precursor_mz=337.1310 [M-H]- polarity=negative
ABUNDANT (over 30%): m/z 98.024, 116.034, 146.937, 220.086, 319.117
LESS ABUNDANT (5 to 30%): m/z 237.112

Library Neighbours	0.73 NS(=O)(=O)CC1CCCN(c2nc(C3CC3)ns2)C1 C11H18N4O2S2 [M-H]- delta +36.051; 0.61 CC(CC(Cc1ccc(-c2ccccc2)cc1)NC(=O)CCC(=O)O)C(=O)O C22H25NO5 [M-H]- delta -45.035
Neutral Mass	338.1379
Candidate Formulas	C15H27FO3S2 (-0.9 ppm), C18H18N4O3 (+1.1 ppm), C15H19FN4O4 (-2.2 ppm), C16H23N2O4P (-3.7 ppm), C10H22F4N4O2S (-5.0 ppm); 27 CHNOPSFCl formulas within 5 ppm
Formula	C18H18N4O3
Smiles	O=C(O)CCC(=O)N1CCc2[nH]cnc2C1c1cccc2[nH]ccc12
Instrument	Orbitrap ID-X
Collision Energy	NCE 20%
